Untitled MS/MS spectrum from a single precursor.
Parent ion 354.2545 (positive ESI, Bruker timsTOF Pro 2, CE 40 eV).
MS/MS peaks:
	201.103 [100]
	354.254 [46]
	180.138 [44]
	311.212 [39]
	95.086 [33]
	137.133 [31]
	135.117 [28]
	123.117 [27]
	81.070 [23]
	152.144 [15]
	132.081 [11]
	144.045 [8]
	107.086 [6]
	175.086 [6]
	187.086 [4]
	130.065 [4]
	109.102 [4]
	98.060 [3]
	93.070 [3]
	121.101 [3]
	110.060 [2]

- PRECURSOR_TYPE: [M+H]+
- Formula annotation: C22H31N3O
- Suggested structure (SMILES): CC1(C)CC2CC(C)(CN2C(=O)c2ccc3c(ccn3CCCN)c2)C1
